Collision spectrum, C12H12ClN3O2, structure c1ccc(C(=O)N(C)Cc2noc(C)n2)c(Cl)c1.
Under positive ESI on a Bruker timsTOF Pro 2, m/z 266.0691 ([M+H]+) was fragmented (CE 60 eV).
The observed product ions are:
[110.9999(100) [C6H4Cl+], 75.0233(32) [C6H3+], 138.9948(13) [C7H4ClO+], 74.0156(11) [C6H2+], 139.0058(8), 84.9840(4)]
Collision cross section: 153.9
